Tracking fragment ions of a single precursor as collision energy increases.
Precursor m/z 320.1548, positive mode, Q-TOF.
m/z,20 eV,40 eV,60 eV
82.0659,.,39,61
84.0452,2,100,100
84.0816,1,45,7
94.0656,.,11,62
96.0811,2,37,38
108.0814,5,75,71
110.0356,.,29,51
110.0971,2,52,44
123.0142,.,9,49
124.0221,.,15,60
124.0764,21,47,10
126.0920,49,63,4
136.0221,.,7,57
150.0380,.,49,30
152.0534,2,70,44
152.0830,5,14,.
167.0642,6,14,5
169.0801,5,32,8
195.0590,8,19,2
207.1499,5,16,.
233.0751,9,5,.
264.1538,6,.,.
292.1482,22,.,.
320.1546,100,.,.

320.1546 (C15H22N5OS+) rules the low-energy spectrum, and 84.0452 (C4H6NO+) rules the high-energy one.
ADDUCT	[M+H]+
FRAGMENTS	195.0590 C9H11N2OS+, 169.0801 C8H13N2S+, 167.0642 C8H11N2S+, 152.0830 C7H10N3O+, 152.0534 C8H10NS+, 150.0380 C8H8NS+, 136.0221 C7H6NS+, 124.0221 C6H6NS+
FORMULA	C15H21N5OS
SMILES	Cc1c(C(=O)N2CCC(c3nccs3)CC2)nnn1C(C)C
